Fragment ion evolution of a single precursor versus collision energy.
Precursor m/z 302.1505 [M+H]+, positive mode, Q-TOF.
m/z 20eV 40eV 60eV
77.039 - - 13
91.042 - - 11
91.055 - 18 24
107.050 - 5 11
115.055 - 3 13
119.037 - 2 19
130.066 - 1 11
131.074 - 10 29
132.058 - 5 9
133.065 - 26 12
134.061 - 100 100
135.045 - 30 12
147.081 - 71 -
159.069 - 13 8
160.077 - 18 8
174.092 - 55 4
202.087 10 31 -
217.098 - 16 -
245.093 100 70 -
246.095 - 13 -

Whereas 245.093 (C13H13N2O3+) is the most intense fragment under gentle conditions, 134.061 (C8H8NO+) prevails under harsh ones.
{"formula": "C16H19N3O3", "smiles": "COc1ccc(-c2nc(CCNC(=O)N3CCC3)co2)cc1"}
